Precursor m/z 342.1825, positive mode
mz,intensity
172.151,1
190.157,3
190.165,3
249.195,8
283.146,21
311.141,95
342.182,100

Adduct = [M+Na]+
Formula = C14H29N3O3S
Fragments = 311.141 C13H24N2NaO3S+; 249.195 C13H26N2NaO+
Rdbe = 2
Smiles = CCC(C)(C)C1CCC(NC(=O)CNS(=O)(=O)NC)CC1
Instrument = Bruker timsTOF Pro 2
Collision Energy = 20 eV
Ccs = 195.4
